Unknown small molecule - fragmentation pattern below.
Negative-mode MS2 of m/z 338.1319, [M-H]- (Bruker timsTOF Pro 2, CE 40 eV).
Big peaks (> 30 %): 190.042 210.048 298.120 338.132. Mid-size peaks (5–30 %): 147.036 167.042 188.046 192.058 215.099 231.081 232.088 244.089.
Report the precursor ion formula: C16H18F2N3O3-
Can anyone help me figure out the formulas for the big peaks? 298.120 C16H16N3O3-, 244.089 C13H11FN3O-, 232.088 C15H10N3-, 210.048 C9H6F2N3O-, 192.058 C9H7FN3O-, 190.042 C9H5FN3O-, 167.042 C8H5F2N2-, 147.036 C8H4FN2-
Q: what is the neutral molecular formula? C16H19F2N3O3
Tentative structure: O=C(NC1(CCO)CCOCC1)c1cccc2[nH]c(C(F)F)nc12
